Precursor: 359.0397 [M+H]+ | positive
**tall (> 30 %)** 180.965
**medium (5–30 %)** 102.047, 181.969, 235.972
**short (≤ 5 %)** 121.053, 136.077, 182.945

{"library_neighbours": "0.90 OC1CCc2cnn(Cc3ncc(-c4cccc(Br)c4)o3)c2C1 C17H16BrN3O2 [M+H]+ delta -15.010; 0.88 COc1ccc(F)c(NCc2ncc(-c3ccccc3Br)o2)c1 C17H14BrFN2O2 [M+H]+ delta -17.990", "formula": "C17H15BrN2O2", "fragments": "235.972 C10H7BrNO+; 136.077 C8H10NO+", "groups": "methoxy; aniline nitrogen; benzene ring; aryl bromide", "smiles": "o1c(-c2ccccc2Br)cnc1CNc1ccccc1OC", "name": "N-{[5-(2-bromophenyl)-1,3-oxazol-2-yl]methyl}-2-methoxyaniline", "instrument": "Bruker timsTOF Pro 2", "collision_energy": "40 eV", "ccs": "175.3"}
